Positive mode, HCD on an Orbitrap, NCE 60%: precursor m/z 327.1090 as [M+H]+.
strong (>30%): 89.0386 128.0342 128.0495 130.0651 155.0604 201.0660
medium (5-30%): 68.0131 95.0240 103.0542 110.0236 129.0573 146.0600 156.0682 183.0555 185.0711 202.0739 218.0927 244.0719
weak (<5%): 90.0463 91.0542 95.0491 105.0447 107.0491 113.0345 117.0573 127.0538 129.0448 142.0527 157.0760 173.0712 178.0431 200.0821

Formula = C16H14N4O4
Fragments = 218.0927 C11H12N3O2+, 201.0660 C11H9N2O2+, 183.0555 C11H7N2O+, 156.0682 C10H8N2+, 155.0604 C10H7N2+, 128.0495 C9H6N+, 89.0386 C7H5+, 68.0131 C3H2NO+
Groups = carboxylic acid; amide; benzene ring; pyrazole
Smiles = Cc1ocnc1C(=O)NCc1cccc(-n2ccc(C(=O)O)n2)c1
